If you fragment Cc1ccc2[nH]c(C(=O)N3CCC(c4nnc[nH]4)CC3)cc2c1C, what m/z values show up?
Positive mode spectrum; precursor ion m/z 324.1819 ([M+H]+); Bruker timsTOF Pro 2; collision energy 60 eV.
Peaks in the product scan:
| MZ | Height | annotation |
| :-: | :-: | :-: |
| 82.0406 | 2 | C3H4N3+ |
| 82.0656 | 4 | C5H8N+ |
| 91.0545 | 5 |  |
| 92.0498 | 2 | C6H6N+ |
| 96.0562 | 5 | C4H6N3+ |
| 108.0558 | 8 | C5H6N3+ |
| 110.0720 | 7 | C5H8N3+ |
| 115.0544 | 8 | C9H7+ |
| 117.0701 | 100 |  |
| 121.0636 | 3 |  |
| 124.0872 | 4 | C6H10N3+ |
| 136.0873 | 14 | C7H10N3+ |
| 144.0810 | 24 | C10H10N+ |
| 151.0981 | 21 | C7H11N4+ |
| 153.1138 | 21 | C7H13N4+ |
| 172.0762 | 15 | C11H10NO+ |
Ion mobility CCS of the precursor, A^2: 183.2
